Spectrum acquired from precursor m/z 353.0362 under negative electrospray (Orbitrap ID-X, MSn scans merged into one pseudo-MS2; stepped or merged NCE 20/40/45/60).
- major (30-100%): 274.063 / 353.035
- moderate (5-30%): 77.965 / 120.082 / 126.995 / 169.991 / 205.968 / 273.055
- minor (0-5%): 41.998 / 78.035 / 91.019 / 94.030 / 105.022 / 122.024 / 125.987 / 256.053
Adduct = [M-H]-
Candidate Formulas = C13H8F6N2O3 (-1.2 ppm), C15H15ClN2O4S (-1.8 ppm), C13H9ClF2N6O2 (-2.5 ppm); 77 CHNOPSFCl formulas within 5 ppm
Formula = C15H15ClN2O4S
Rdbe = 9
Name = Xipamide
Smiles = Cc1cccc(C)c1NC(=O)c1cc(S(N)(=O)=O)c(Cl)cc1O
